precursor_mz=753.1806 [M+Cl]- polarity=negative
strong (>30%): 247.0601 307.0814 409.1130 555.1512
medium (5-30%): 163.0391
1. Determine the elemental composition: C34H38O17
2. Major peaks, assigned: 555.1512 C28H27O12-, 409.1130 C19H21O10-, 307.0814 C15H15O7-, 247.0601 C13H11O5-
3. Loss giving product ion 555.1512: C6H11ClO5
4. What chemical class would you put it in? Organic oxygen compounds > Organooxygen compounds
5. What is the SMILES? COc1cc(-c2c(C)cc(OC3OC(CO)C(O)C(O)C3O)cc2OC2OC(CO)C(O)C(O)C2OC(=O)C=Cc2ccc(O)cc2)oc(=O)c1
6. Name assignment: Aloenin B
7. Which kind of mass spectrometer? Orbitrap ID-X
8. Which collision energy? NCE 20
